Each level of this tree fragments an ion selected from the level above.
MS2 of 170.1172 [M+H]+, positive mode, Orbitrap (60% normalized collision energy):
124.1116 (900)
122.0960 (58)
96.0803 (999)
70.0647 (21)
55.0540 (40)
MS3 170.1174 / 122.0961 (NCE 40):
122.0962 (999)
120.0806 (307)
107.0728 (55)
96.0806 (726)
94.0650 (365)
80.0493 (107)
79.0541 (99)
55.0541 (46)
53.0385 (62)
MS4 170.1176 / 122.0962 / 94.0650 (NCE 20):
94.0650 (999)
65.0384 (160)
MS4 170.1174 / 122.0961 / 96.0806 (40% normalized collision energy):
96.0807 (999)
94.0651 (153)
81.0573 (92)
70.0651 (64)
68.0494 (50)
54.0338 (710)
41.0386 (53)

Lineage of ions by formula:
C9H16NO2+, minus CH4O2 gives C8H12N+, minus C2H4 gives C6H8N+
C9H16NO2+, minus CH4O2 gives C8H12N+, minus C2H2 gives C6H10N+
{"formula": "C9H15NO2", "name": "Octahydroindolizine-5-carboxylic acid", "smiles": "O=C(O)C1CCCC2CCCN21"}
